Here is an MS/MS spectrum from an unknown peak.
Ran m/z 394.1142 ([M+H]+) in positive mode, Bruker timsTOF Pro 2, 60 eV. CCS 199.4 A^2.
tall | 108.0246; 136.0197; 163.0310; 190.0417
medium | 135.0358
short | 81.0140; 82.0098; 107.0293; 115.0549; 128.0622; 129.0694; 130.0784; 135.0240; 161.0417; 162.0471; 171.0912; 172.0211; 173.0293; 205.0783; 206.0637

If [M+H]+ is correct, the neutral compound is 394.1142 - 1.0073 = 393.1069 Da.
Searched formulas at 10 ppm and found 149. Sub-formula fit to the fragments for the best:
C17H17F2N5O2S -0.5 ppm, 100%
C16H19ClF3N3O3 +0.6 ppm, 100%
C15H19F3N3O4P +1.0 ppm, 100%
C14H15F4N5O4 +2.3 ppm, 100%
C20H16FN5OS +2.5 ppm, 100%
Both C20H16FN5OS and C14H15F4N5O4 annotate the same product ions, yet the formula is C20H16FN5OS (+2.5 ppm, RDBE 15).
Interpretation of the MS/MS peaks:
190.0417 C9H5FN3O+, loss of C11H12N2S
162.0471 C8H5FN3+, loss of C12H12N2OS
136.0197 C7H3FNO+, loss of C13H14N4S
108.0246 C6H3FN+, loss of C14H14N4OS
107.0293 C7H4F+, loss of C13H13N5OS
Product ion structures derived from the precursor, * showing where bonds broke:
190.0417 *C(=O)c1ccc(-n2cncn2)c(F)c1
162.0471 *c1ccc(-n2cncn2)c(F)c1
136.0197 *NC(=O)c1ccc(*)c(F)c1
Record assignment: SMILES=Cc1ccc(-c2nc(NC(=O)c3ccc(-n4cncn4)c(F)c3)sc2C)cc1; formula=C20H16FN5OS
